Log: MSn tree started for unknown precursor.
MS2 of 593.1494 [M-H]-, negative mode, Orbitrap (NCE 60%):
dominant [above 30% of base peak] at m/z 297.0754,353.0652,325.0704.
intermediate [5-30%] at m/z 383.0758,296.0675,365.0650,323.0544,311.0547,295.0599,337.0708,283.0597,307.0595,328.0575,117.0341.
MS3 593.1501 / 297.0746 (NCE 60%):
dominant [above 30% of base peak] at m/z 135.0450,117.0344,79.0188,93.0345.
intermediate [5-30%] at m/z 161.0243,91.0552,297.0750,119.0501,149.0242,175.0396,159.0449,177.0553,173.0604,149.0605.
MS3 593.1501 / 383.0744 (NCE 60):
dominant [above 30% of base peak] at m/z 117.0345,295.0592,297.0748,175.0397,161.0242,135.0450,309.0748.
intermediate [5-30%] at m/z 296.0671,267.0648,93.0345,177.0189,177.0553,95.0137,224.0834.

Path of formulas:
C27H29O15-, minus C10H16O10 gives C17H13O5-
C27H29O15-, minus C7H14O7 gives C20H15O8-
Formula	C27H30O15
Class	Flavonoid glycosides
Np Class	Shikimates and Phenylpropanoids > Flavonoids > Flavones
Smiles	O=c1cc(-c2ccc(O)cc2)oc2c(C3OC(CO)C(O)C(O)C3O)c(O)c(C3OC(CO)C(O)C(O)C3O)c(O)c12
Name	Vicenin 2
